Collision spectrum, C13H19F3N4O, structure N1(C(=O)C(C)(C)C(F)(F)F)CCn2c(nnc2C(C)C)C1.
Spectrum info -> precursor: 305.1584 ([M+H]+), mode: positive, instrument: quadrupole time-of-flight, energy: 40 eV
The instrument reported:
71.0297: 7 <C4H4F+>, 91.0358: 100 <C4H5F2+>, 111.0422: 35 <C4H6F3+>, 124.0874: 38 <C6H10N3+>,
139.0368: 8 <C5H6F3O+>, 139.1106: 9, 182.0791: 10 <C7H11F3NO+>, 305.1587: 27 <C13H20F3N4O+>
Ion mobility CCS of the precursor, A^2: 164.6
